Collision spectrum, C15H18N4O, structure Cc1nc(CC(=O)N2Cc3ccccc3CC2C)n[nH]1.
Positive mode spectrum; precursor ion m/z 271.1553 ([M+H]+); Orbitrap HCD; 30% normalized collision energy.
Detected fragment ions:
strong (>30%): 148.1118 [C10H14N+]
medium (5-30%): 96.0554 [C4H6N3+] 114.0660 124.0503 [C5H6N3O+] 131.0853 [C10H11+] 271.1553 [C15H19N4O+]
weak (<5%): 44.0494 [C2H6N+] 91.0539 [C7H7+] 167.0927 [C7H11N4O+]
